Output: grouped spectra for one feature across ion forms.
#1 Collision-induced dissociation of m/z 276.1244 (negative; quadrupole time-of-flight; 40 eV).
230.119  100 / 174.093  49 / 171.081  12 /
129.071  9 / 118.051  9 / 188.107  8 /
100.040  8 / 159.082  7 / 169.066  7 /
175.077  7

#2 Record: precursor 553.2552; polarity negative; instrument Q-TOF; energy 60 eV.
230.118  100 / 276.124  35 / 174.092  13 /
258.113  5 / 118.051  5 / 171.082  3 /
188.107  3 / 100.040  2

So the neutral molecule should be 277.1317 from 276.1244 as [M-H]-; 277.1312 from 553.2552 as [2M-H]-.
{"formula": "C15H19NO4", "fragments": "from the [M-H]- precursor, 230.119 C14H16NO2-; 174.093 C11H12NO-; 171.081 C12H11O-; 129.071 C10H9-; 118.051 C4H8NO3-", "smiles": "CC(O)(CNC(=O)C1CCc2ccccc2C1)C(=O)O", "name": "2-hydroxy-2-methyl-3-[(1,2,3,4-tetrahydronaphthalen-2-yl)formamido]propanoic acid"}
